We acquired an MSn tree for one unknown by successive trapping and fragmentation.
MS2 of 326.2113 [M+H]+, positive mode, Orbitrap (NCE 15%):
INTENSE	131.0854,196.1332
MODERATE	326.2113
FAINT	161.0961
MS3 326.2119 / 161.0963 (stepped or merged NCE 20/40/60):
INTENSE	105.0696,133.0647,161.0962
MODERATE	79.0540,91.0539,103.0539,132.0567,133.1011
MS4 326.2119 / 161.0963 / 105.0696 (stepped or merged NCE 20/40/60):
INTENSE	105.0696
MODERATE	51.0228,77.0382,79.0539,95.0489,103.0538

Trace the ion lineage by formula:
C21H28NO2+, minus C10H15NO gives C11H13O+, minus C3H4O gives C8H9+
Q: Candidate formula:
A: C21H27NO2
Q: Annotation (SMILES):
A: CCc1ccccc1OCC(O)CNC1CCCc2ccccc21
